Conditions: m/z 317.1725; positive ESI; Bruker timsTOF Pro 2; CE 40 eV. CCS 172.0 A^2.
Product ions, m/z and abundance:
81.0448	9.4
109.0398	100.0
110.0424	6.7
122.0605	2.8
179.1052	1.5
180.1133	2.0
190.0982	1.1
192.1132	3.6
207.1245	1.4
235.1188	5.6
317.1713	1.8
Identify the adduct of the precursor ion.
[M+H]+
So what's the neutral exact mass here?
316.1648
Calculated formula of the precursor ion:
C15H21N6O2+
Dominant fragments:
235.1188 C11H15N4O2+; 109.0398 C5H5N2O+; 81.0448 C4H5N2+
Ion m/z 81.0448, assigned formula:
C4H5N2+
Interpret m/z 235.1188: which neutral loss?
C4H6N2
Which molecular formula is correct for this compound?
C15H20N6O2
Degrees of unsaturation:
9
Which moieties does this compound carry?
amide, phenol, aniline nitrogen, pyrrolidine, imidazole, pyrimidine
Top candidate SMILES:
CN(C)c1nc(O)cc(C2CCN(C(=O)c3cncn3C)C2)n1
What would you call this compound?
2-(dimethylamino)-6-[1-(1-methyl-1H-imidazole-5-carbonyl)pyrrolidin-3-yl]pyrimidin-4-ol
